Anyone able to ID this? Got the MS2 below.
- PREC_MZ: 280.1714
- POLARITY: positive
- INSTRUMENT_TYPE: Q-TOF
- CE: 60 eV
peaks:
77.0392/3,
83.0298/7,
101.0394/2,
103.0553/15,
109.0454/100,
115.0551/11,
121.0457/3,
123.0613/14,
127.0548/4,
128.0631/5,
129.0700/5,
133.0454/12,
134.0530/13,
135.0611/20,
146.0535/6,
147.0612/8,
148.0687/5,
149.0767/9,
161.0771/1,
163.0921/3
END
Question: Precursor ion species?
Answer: [M+H]+
Question: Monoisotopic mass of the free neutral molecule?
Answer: 279.1635
Question: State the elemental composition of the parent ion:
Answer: C16H23FNO2+
Question: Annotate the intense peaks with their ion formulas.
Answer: 135.0611 C9H8F+; 134.0530 C9H7F+; 133.0454 C9H6F+; 123.0613 C8H8F+; 109.0454 C7H6F+
Question: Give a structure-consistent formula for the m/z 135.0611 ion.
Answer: C9H8F+
Question: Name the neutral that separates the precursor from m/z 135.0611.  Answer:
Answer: C7H15NO2
Question: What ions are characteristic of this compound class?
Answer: 109.0454 = fluorobenzyl
Question: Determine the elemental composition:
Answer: C16H22FNO2
Question: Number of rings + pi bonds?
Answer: 6
Question: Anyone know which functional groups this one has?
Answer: amide; alcohol; benzene ring; aryl fluoride
Question: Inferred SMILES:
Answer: CC(C)(O)C(=O)N1CCCC(c2ccc(F)cc2)CC1
